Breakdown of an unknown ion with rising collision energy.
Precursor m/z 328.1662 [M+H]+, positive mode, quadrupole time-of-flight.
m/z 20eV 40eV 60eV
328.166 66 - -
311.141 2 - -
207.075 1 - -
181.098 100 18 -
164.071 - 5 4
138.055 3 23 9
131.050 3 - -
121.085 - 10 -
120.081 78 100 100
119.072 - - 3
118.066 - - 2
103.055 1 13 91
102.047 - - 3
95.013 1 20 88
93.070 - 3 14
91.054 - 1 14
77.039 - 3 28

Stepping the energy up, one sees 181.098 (C9H13N2O2+) lose its lead to 120.081 (C8H10N+).
1. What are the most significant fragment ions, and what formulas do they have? 181.098 C9H13N2O2+; 138.055 C7H8NO2+; 120.081 C8H10N+; 103.055 C8H7+; 95.013 C5H3O2+; 93.070 C7H9+; 91.054 C7H7+; 77.039 C6H5+
2. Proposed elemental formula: C18H21N3O3
3. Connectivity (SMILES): C1CN(C(=O)c2ccco2)CCN1C(=O)C(N)Cc1ccccc1
